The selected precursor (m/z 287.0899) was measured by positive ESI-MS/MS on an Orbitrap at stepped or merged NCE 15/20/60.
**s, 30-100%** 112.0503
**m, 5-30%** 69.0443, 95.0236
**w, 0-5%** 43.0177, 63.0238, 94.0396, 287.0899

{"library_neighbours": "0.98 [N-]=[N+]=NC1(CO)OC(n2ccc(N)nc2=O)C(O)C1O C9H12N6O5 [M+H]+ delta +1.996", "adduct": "[M+H]+", "neutral_mass": "286.0826", "formula": "C9H11FN6O4", "groups": "alcohol; pyrimidine", "smiles": "[N-]=[N+]=NC1(CO)OC(n2ccc(N)nc2=O)C(F)C1O", "name": "Azvudine"}
